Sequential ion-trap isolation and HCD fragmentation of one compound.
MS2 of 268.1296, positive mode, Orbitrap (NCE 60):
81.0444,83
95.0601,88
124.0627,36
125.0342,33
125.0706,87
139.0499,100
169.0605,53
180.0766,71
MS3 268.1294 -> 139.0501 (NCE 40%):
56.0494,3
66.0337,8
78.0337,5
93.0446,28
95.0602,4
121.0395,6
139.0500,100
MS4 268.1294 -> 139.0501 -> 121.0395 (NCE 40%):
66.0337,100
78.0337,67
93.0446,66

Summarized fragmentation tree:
C12H18N3O4+ -(C6H11NO2)-> C6H7N2O2+ -(H2O)-> C6H5N2O+
1. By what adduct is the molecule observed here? [M+H]+
2. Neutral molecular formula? C12H17N3O4
3. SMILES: CCCN(CC(=O)O)C(=O)c1cnc2n1CCOC2
